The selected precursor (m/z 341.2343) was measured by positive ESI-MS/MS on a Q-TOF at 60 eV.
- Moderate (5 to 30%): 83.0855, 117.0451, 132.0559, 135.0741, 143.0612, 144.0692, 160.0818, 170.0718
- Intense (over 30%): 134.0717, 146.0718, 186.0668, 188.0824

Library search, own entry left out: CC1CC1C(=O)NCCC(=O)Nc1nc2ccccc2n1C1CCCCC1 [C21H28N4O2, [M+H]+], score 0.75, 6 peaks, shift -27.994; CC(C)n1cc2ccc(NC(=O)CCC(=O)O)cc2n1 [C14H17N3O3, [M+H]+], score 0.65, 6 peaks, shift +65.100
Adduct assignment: [M+H]+
Which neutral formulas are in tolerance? C20H28N4O (+2.1 ppm), C20H36S2 (+3.5 ppm), C12H32N6O3S (+4.0 ppm), C16H34ClFN2O2 (-6.6 ppm); 20 CHNOPSFCl formulas within 10 ppm
Determine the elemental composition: C20H28N4O
What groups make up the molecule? amide, tertiary amine, benzene ring, pyrazole
Q: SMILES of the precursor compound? CC(C)n1ncc2ccc(NC(=O)C3CN(C4CCCCC4)C3)cc21
Annotated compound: 1-cyclohexyl-N-[1-(propan-2-yl)-1H-indazol-6-yl]azetidine-3-carboxamide
